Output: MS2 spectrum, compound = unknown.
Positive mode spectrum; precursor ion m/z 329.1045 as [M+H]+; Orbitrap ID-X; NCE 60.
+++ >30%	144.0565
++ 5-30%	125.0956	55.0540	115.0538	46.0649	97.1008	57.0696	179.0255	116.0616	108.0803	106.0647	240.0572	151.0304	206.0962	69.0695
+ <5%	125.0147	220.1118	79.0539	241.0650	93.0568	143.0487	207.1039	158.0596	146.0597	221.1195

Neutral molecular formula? C18H17ClN2O2. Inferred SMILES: Cc1ccc(NC(=O)C2CC2c2ccc(Cl)cc2)cc1C(N)=O.
